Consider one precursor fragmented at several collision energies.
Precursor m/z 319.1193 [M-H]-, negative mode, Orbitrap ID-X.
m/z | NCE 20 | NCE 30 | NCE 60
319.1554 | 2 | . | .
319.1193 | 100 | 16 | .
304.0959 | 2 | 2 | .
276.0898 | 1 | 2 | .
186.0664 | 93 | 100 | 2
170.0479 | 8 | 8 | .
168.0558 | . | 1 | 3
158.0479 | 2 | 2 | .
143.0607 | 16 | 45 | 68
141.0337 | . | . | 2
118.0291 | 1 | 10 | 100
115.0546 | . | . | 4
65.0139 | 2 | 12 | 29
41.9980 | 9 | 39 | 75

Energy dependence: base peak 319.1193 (C18H15N4O2-) at low CE -> 118.0291 (C7H4NO-) at high CE.
1. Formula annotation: C18H16N4O2
2. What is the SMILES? COc1ccc(C=NNC(=O)c2cc(-c3ccccc3)n[nH]2)cc1
